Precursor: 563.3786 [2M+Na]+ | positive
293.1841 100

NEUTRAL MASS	270.1943
FORMULA	C14H26N2O3
FRAGMENTS	293.1841 C14H26N2NaO3+
INSTRUMENT	Bruker timsTOF Pro 2
COLLISION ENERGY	40 eV
CCS	233.8
